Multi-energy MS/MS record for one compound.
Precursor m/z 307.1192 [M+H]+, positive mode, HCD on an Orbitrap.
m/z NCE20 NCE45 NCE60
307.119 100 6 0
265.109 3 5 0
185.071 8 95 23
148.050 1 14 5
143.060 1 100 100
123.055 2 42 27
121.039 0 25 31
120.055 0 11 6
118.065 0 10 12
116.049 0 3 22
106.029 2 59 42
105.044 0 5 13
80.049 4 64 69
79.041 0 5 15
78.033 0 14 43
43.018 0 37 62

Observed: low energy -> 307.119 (C17H15N4O2+) base peak; high energy -> 143.060 (C9H7N2+) base peak.
- Fragment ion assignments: 185.071 C11H9N2O+; 148.050 C7H6N3O+; 143.060 C9H7N2+; 123.055 C6H7N2O+; 121.039 C6H5N2O+; 120.055 C6H6N3+; 118.065 C8H8N+; 116.049 C8H6N+
- Which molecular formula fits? C17H14N4O2
- SMILES: CC(=O)c1ccc2[nH]cc(C=NNC(=O)c3ccncc3)c2c1
